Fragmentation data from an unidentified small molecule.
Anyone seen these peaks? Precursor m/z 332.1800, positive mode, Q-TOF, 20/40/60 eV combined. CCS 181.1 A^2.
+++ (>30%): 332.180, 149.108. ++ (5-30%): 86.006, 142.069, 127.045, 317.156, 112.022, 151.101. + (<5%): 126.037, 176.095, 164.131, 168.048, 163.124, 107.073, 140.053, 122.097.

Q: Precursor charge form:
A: [M+H]+
Q: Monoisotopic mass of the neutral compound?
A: 331.1718
Q: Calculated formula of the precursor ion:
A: C18H26N3OS+
Q: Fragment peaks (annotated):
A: 149.108 C9H13N2+, 142.069 C7H12NS+, 86.006 C3H4NS+
Q: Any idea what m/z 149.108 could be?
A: C9H13N2+
Q: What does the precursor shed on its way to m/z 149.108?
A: C9H13NOS
Q: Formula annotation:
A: C18H25N3OS
Q: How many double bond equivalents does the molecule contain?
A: 8
Q: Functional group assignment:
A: amide; aniline nitrogen; benzene ring; thiazole
Q: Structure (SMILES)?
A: Cc1cc(N(C)C)cc(C)c1NC(=O)c1cnc(C(C)(C)C)s1
